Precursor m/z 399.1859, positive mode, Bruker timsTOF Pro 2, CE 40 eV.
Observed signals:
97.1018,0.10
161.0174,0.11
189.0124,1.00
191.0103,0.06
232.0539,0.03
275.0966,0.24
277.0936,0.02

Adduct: [M+H]+
Neutral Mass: 398.1776
Formula: C21H26N4O2S
Smiles: O=C(CC1CCCCC1)N1CCN(C(=O)c2cnc(-c3ccccn3)s2)CC1
Name: 2-cyclohexyl-1-{4-[2-(pyridin-2-yl)-1,3-thiazole-5-carbonyl]piperazin-1-yl}ethan-1-one
